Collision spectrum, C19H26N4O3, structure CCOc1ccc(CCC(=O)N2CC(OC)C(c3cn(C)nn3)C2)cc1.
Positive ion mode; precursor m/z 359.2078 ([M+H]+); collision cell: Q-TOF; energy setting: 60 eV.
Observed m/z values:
tall (above 30% of base peak) | 107.052 / 108.069 [C6H8N2+]
medium (5-30%) | 77.039 [C6H5+] / 80.050 [C5H6N+] / 82.065 [C5H8N+] / 94.066 [C6H8N+] / 111.069
short (below 5%) | 79.042 [C5H5N+] / 96.081 [C6H10N+] / 98.060 [C5H8NO+] / 126.092 [C7H12NO+] / 135.081 [C9H11O+]
Collision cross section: 184.6
